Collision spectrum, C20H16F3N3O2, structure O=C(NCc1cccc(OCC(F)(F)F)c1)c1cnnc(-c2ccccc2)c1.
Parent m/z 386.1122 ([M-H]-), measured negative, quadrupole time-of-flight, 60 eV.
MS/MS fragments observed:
# short [0-5%]
308.004, 202.078
# medium [5-30%]
235.034
# tall [30-100%]
101.039 [C8H5-], 79.001 [C2HF2O-]
